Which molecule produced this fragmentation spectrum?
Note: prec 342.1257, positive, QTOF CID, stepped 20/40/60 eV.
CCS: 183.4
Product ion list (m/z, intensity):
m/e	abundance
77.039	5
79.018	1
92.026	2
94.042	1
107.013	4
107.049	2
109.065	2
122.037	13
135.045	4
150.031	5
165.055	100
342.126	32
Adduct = [M+H]+
Formula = C18H16FN3O3
Smiles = COc1ccc(C(=O)Nc2cnn(-c3ccccc3F)c2)c(OC)c1
